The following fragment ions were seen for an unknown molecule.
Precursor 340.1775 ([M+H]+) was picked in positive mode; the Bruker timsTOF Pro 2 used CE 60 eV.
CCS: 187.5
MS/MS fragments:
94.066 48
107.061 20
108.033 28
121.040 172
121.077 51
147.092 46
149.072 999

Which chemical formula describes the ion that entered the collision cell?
C18H22N5O2+
Give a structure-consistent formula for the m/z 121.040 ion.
C6H5N2O+
Empirical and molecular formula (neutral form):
C18H21N5O2
functional_groups:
amide; lactam; pyridine; pyrazole
Compound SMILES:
O=C(NC1CCCN(c2cccnc2)C1=O)c1cnn2c1CCCC2
